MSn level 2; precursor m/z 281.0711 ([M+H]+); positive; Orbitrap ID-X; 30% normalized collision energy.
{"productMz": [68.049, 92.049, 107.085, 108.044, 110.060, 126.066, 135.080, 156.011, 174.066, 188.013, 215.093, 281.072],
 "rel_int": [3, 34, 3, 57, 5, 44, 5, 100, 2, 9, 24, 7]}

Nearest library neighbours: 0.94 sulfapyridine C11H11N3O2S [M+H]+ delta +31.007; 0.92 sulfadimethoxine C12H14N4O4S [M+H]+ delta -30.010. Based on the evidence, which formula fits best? C11H12N4O3S. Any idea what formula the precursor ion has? C11H13N4O3S+. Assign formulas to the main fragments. 156.011 C6H6NO2S+; 126.066 C5H8N3O+; 92.049 C6H6N+. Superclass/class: Benzenesulfonamides. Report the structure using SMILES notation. c1cc(N)ccc1S(=O)(=O)Nc1cc(OC)ncn1. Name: sulfamonomethoxine.
